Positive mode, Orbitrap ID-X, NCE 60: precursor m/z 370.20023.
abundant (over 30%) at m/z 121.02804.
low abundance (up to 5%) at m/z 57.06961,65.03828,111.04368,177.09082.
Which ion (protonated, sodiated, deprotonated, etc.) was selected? [M+H]+
What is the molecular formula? C22H27NO4
Fragment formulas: 177.09082 C11H13O2+, 121.02804 C7H5O2+
Rings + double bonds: 10
Structure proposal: CCCCOc1ccc(C(=O)Nc2ccccc2OCC2CCCO2)cc1
Which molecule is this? 4-butoxy-N-[2-(tetrahydro-2-furanylmethoxy)phenyl]benzamide
